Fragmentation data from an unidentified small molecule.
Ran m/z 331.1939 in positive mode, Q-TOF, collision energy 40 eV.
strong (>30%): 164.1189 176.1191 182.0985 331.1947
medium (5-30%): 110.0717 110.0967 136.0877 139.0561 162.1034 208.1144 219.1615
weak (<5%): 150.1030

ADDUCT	[M+H]+
FORMULA	C18H23FN4O
SMILES	Fc1cccc(OCCN2CCCC(c3nnc4n3CCC4)C2)c1
